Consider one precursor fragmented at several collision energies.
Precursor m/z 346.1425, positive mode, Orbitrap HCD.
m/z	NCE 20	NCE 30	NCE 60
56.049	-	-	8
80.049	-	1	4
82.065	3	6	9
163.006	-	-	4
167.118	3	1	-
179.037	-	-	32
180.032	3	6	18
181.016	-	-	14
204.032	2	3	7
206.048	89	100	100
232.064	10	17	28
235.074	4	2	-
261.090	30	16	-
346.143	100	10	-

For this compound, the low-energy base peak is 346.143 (C17H21ClN5O+) and the high-energy base peak is 206.048 (C10H9ClN3+).
What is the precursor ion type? [M+H]+. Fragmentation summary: 261.090 C13H14ClN4+, 232.064 C12H11ClN3+, 206.048 C10H9ClN3+, 180.032 C8H7ClN3+. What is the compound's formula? C17H20ClN5O. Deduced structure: O=C(CN1CCN(c2ccc3cc(Cl)cnc3n2)CC1)NC1CC1. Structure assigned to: 2-[4-(6-chloro-1,8-naphthyridin-2-yl)piperazin-1-yl]-N-cyclopropylacetamide.
